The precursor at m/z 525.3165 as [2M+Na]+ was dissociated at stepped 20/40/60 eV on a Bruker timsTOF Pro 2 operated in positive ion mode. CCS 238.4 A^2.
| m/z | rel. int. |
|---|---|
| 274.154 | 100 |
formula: C13H21N3O2
